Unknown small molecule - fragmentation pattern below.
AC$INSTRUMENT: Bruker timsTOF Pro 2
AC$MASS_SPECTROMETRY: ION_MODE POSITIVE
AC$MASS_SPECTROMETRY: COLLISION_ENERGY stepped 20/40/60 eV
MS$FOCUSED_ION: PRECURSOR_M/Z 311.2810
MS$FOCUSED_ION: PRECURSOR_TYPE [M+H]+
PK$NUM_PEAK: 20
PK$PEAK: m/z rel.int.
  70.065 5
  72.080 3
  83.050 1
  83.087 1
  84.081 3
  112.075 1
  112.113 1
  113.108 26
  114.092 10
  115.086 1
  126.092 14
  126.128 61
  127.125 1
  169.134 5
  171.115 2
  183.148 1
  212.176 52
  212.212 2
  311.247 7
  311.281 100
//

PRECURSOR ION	C17H35N4O+
FORMULA	C17H34N4O
RDBE	3
SMILES	CC1CCC(C)N1CCN1CCN(C(=O)C(C)(C)CN)CC1
NAME	3-amino-1-{4-[2-(2,5-dimethylpyrrolidin-1-yl)ethyl]piperazin-1-yl}-2,2-dimethylpropan-1-one
